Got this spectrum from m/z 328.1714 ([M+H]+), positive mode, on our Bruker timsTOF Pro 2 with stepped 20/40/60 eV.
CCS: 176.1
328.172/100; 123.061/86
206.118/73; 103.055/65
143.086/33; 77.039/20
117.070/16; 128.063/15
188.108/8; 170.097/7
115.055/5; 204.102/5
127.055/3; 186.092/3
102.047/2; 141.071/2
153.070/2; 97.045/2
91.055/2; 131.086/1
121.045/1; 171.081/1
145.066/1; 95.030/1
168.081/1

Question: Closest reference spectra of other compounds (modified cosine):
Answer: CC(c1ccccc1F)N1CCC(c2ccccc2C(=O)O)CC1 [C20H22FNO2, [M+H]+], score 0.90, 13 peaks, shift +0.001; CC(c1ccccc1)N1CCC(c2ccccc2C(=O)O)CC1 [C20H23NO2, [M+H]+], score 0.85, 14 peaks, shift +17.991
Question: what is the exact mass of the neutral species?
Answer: 327.1635
Question: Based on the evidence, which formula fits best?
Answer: C20H22FNO2
Question: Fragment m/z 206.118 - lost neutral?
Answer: C8H7F
Question: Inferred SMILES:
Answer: CC(c1cccc(F)c1)N1CCC(c2ccccc2C(=O)O)CC1
